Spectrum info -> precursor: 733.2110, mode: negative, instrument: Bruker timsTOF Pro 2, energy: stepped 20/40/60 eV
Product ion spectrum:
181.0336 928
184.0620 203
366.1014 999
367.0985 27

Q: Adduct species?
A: [2M-H]-
Q: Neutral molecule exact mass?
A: 367.1090
Q: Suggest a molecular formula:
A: C17H21NO6S
Q: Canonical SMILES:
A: O=S(=O)(CCC(=O)N1CCOC(C(=O)O)C1)c1ccc2c(c1)CCC2
